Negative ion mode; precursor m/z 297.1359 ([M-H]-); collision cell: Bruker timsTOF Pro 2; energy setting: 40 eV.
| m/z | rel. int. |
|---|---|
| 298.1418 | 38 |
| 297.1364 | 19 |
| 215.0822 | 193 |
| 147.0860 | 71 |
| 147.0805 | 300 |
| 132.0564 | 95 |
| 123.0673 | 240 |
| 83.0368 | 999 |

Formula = C16H18N4O2
Groups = amide; benzene ring
Smiles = CC1(C(=O)Nc2nncn2C2CC2)CCOc2ccccc21
